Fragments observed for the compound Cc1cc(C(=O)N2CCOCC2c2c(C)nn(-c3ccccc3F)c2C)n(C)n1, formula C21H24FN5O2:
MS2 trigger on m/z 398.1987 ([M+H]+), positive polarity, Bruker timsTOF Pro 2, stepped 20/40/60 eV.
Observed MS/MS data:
(398.2007, 1.00); (123.0563, 0.64); (233.1096, 0.20); (166.0984, 0.09); (208.1091, 0.08); (191.0988, 0.07); (136.0567, 0.07); (217.1144, 0.03)
CCS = 199.0
